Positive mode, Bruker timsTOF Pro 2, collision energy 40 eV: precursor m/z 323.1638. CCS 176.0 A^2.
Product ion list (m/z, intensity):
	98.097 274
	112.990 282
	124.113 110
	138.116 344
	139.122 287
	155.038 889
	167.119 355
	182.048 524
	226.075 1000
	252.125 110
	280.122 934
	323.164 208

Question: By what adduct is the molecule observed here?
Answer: [M+H]+
Question: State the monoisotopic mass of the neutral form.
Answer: 322.1560
Question: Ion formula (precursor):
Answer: C16H24ClN4O+
Question: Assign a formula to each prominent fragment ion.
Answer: 280.122 C14H19ClN3O+, 226.075 C10H13ClN3O+, 155.038 C7H8ClN2+
Question: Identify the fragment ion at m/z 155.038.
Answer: C7H8ClN2+
Question: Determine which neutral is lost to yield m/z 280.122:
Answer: C2H5N
Question: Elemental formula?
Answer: C16H23ClN4O
Question: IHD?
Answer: 7
Question: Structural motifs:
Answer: amide; tertiary amine; piperidine; piperazine; pyrimidine; aryl chloride
Question: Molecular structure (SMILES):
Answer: CC(C)c1ncc(Cl)c(C(=O)N2CCN3CCCCC3C2)n1
